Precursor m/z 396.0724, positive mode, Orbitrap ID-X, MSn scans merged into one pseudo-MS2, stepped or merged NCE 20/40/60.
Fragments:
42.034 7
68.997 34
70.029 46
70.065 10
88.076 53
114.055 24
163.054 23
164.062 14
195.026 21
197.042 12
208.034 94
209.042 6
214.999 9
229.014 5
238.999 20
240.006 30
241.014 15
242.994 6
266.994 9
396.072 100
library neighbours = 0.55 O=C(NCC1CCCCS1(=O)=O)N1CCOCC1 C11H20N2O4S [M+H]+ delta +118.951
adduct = [M+H]+
formula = C21H17NO3S2
rdbe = 14
smiles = O=c1cc(-c2cccc3c2Sc2ccccc2S3)oc(N2CCOCC2)c1
